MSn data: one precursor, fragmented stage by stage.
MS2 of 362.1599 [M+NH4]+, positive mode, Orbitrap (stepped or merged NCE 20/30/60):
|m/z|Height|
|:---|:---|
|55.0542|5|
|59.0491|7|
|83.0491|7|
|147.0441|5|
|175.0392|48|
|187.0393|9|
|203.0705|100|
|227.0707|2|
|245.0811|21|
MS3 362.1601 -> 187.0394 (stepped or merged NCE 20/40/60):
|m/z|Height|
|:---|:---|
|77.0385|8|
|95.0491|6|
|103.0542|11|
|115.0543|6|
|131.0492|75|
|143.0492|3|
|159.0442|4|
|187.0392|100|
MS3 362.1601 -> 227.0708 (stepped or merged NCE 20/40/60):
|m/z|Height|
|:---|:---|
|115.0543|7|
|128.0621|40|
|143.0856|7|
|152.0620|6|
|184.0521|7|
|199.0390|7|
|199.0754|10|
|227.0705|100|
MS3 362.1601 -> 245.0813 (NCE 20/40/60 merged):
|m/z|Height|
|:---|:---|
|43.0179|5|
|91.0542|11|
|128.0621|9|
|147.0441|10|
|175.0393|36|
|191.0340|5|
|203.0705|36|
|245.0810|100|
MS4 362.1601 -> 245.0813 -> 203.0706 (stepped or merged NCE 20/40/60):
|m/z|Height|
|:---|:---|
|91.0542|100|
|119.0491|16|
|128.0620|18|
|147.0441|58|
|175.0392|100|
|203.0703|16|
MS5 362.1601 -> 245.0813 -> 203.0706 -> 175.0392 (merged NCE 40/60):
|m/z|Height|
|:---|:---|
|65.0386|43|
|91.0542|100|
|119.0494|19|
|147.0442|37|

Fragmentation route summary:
C19H24NO6+ -(C8H17NO3)-> C11H7O3+
C19H24NO6+ -(C5H13NO3)-> C14H11O3+
C19H24NO6+ -(C5H11NO2)-> C14H13O4+ -(C2H2O)-> C12H11O3+ -(C2H4)-> C10H7O3+
FORMULA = C19H20O6
CLASS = Phenylpropanoids and polyketides > Coumarins and derivatives > Pyranocoumarins
NAME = Qianhucoumarin A
SMILES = c12ccc3ccc(=O)oc3c1C(OC(=O)C(C)=CC)C(O)C(C)(C)O2
MAIN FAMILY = Apiaceae
